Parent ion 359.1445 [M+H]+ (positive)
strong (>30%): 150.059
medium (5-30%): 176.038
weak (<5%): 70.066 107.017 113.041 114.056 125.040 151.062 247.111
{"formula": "C16H23FN2O4S", "rdbe": "6", "smiles": "CCC(CNC(=O)N1CCS(=O)(=O)CC1C)Oc1cccc(F)c1", "instrument": "Bruker timsTOF Pro 2", "collision_energy": "40 eV", "ccs": "184.2"}
